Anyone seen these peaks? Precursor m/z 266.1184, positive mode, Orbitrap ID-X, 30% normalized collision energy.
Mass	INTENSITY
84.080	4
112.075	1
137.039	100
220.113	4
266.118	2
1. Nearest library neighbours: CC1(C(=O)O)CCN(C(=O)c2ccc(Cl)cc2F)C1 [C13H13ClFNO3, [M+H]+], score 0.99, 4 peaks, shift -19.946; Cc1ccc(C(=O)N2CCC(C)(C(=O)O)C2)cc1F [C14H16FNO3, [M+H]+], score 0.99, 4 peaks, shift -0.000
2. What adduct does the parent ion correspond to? [M+H]+
3. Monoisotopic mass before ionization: 265.1114
4. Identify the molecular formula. C14H16FNO3
5. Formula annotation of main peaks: 220.113 C13H15FNO+, 137.039 C8H6FO+, 84.080 C5H10N+
6. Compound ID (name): 1-(2-fluoro-4-methylbenzoyl)-3-methylpyrrolidine-3-carboxylic acid
7. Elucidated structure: Cc1ccc(C(=O)N2CCC(C)(C(=O)O)C2)c(F)c1
